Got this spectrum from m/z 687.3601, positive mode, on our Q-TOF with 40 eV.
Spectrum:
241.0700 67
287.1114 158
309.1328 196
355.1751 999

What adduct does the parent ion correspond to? [2M+Na]+. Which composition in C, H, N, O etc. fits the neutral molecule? C17H24N4O3. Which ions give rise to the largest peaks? 355.1751 C17H24N4NaO3+; 287.1114 C12H16N4NaO3+; 241.0700 C10H10N4NaO2+. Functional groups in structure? ester; tertiary amine; pyrazole; pyrimidine. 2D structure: CCOC(=O)c1c(C)nn2c(=O)cc(CN(C)C(C)C3CC3)[nH]c12.
